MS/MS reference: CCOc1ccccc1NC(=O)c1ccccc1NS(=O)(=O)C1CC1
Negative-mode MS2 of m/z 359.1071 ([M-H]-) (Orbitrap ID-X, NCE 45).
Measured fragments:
(92.051) 18 C6H6N-, (107.038) 100 C6H5NO-, (108.046) 21 C6H6NO-, (134.025) 55 C7H4NO2-, (194.028) 34 C9H8NO2S-,
(209.072) 20 C13H9N2O-, (226.074) 71 C13H10N2O2-, (329.059) 86 C16H13N2O4S-
